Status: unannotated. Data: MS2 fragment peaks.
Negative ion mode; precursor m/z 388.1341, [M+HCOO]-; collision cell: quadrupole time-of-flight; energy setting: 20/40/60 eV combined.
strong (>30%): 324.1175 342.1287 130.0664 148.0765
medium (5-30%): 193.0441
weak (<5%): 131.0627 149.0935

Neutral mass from [M+HCOO]-: 388.1341 - 44.9982 = 343.1359 Da.
Elemental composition C18H21N3O2S (+1.3 ppm, RDBE 10), picked from 59 formulas within 10 ppm.
Product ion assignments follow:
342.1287 C18H20N3O2S-, loss of formic acid from the adduct (CH2O2)
324.1175 C18H18N3OS-, loss of CH4O3
193.0441 C9H9N2OS-, loss of C10H13NO3
148.0765 C9H10NO-, loss of C10H12N2O3S
130.0664 C9H8N-, loss of C10H14N2O4S
Each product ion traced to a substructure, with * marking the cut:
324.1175 *C1Cc2ccccc2C1NC(=O)NC1CCCc2nc(C)sc21
193.0441 *C(=O)NC1CCCc2nc(C)sc21
148.0765 *NC1c2ccccc2CC1O
130.0664 *NC1c2ccccc2CC1*
What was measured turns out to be Cc1nc2c(s1)C(NC(=O)NC1c3ccccc3CC1O)CCC2, i.e. C18H21N3O2S.
